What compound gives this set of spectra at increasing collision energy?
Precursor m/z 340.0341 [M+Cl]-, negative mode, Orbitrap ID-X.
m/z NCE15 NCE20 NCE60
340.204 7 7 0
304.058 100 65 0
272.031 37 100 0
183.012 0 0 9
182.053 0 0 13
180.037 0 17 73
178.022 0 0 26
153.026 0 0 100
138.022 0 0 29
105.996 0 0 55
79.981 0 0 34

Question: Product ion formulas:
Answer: 304.058 C11H12F2N3O3S-; 272.031 C10H8F2N3O2S-; 138.022 C3H8NO3S-; 105.996 C2H4NO2S-; 79.981 H2NO2S-
Question: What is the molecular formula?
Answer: C11H13F2N3O3S
Question: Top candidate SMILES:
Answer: COCCS(=O)(=O)NCc1nc2c(F)c(F)ccc2[nH]1
